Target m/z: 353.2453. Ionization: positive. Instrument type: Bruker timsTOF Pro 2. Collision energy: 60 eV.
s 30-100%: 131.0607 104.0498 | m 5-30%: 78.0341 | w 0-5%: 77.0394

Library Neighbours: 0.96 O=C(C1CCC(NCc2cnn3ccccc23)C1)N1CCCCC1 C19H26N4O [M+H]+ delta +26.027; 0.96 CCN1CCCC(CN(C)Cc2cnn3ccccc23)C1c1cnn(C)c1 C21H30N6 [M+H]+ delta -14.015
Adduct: [M+H]+
Candidate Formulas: C22H31F3 (+0.7 ppm), C20H28N6 (+1.4 ppm), C19H38ClFS (+3.8 ppm), C16H36N2O4S (-4.4 ppm); 26 CHNOPSFCl formulas within 10 ppm
Formula: C20H28N6
Smiles: CN(Cc1cnn2ccccc12)CC1CCCN(C)C1c1cnn(C)c1
